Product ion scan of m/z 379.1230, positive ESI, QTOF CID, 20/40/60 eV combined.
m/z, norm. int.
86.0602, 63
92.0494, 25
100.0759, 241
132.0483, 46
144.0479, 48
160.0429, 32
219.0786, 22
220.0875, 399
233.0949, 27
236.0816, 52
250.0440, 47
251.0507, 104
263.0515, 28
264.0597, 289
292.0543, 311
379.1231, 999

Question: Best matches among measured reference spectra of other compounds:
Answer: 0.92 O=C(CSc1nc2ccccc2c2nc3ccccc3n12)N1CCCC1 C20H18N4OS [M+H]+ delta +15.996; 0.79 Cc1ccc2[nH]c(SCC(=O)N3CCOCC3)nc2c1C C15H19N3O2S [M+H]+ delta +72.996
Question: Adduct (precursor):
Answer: [M+H]+
Question: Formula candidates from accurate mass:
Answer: C15H21F2N2O5P (+0.3 ppm), C20H18N4O2S (+1.8 ppm), C13H20F5N2O3P (+6.8 ppm), C13H19FN4O8 (-7.9 ppm), C11H19ClF4N6O2 (-9.8 ppm); 143 CHNOPSFCl formulas within 10 ppm
Question: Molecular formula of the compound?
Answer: C20H18N4O2S
Question: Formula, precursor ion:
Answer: C20H19N4O2S+
Question: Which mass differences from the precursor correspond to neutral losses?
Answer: C4H9NO (morpholine) to 292.0543
Question: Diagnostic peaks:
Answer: 100.0759 = methylene-morpholinium
Question: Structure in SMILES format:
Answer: O=C(CSc1nc2ccccc2c2nc3ccccc3n12)N1CCOCC1
